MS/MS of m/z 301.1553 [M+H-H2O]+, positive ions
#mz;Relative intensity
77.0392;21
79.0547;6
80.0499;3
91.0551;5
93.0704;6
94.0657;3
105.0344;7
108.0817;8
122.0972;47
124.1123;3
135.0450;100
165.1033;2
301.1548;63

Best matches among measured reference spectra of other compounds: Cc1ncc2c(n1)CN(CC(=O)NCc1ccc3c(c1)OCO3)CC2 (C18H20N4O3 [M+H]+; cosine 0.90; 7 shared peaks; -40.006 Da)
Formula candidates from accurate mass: C17H22N2O4 (+2.0 ppm), C16H27ClO4 (-3.8 ppm), C11H23N6O3P (+5.2 ppm), C12H20F2N6O2 (-9.4 ppm); 33 CHNOPSFCl formulas within 10 ppm
Neutral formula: C17H22N2O4
Major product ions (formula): 135.0450 C8H7O2+, 122.0972 C8H12N+, 77.0392 C6H5+
Write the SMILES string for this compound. O=C(CN1CCC(O)(C2CC2)C1)NCc1ccc2c(c1)OCO2
MS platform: Bruker timsTOF Pro 2
CE: stepped 20/40/60 eV
CCS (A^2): 178.6
